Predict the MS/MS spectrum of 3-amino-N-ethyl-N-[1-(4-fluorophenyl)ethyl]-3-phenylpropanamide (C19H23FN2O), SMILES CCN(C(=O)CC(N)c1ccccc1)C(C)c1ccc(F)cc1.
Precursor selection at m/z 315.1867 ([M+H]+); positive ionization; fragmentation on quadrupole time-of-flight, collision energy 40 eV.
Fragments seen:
{"mz_array": [77.039, 79.054, 103.055, 105.070, 106.067, 123.061, 166.103], "intensity_array": [6, 2, 34, 22, 12, 100, 9]}
CCS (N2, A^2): 176.9
